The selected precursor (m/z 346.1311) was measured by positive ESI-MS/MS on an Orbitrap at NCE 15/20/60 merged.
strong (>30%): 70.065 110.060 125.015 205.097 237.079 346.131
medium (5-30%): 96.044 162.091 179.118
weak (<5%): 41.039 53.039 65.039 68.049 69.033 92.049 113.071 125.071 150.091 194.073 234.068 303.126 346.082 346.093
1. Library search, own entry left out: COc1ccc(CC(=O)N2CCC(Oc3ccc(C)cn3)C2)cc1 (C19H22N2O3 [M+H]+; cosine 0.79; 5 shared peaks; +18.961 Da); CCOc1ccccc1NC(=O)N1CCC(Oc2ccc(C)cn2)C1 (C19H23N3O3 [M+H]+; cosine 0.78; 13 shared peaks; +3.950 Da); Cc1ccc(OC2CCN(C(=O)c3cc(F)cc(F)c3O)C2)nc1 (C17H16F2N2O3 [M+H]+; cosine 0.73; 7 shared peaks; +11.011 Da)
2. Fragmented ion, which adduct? [M+H]+
3. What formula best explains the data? C18H20ClN3O2
4. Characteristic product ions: 125.015 = chlorobenzyl, 70.065 = pyrrolinium (proline/pyrrolidine immonium)
5. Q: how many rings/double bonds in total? 10
6. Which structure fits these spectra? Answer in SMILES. Cc1ccc(OC2CCN(C(=O)NCc3ccc(Cl)cc3)C2)nc1
